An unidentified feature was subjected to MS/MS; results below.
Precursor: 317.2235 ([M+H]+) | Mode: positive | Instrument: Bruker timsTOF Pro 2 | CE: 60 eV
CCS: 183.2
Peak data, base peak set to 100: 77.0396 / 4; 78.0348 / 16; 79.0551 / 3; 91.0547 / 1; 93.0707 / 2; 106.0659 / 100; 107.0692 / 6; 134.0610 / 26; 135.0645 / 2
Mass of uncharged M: 316.2151
Give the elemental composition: C19H28N2O2
What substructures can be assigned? amide, pyridine
Identify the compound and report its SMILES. CCOC1CC(NC(=O)CCc2ccccn2)C12CCCCC2
